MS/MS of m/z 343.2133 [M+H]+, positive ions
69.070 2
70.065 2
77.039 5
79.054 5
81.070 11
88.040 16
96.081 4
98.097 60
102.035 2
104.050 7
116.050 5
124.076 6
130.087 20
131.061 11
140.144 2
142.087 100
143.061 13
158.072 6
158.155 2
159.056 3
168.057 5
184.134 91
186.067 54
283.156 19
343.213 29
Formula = C19H26N4O2
Smiles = CCCOC1CCCN(C(=O)Nc2cnn(-c3ccccc3)c2)CC1
Instrument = Bruker timsTOF Pro 2
Collision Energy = stepped 20/40/60 eV
Ccs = 188.9
